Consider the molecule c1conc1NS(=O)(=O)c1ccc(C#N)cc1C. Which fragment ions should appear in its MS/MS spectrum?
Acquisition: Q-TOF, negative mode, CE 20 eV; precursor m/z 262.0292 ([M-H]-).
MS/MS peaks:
# intense (over 30%)
180.0127 [C8H6NO2S-]
# moderate (5 to 30%)
116.0507 [C8H6N-],132.0456,262.0290 [C11H8N3O3S-]
Ion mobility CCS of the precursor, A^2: 151.7
